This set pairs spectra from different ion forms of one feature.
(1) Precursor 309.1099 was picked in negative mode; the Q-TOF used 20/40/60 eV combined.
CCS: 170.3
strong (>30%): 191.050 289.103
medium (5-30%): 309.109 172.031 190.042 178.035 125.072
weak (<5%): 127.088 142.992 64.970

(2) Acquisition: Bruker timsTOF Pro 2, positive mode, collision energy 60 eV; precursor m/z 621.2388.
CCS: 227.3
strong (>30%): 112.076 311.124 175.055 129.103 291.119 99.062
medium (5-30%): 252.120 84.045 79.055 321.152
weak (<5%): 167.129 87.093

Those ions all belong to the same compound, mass 310.1172 from 309.1099 as [M-H]-; 310.1158 from 621.2388 as [2M+H]+.
Q: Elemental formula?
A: C12H20F2N2O3S
Q: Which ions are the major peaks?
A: from the [M-H]- precursor, 289.103 C12H18FN2O3S-; 191.050 C6H11N2O3S-; 190.042 C6H10N2O3S-; 178.035 C6H9FNO2S-; 172.031 C6H8N2O2S-
Q: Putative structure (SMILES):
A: CCN1CC(NS(=O)(=O)CC2CCCC2(F)F)CC1=O
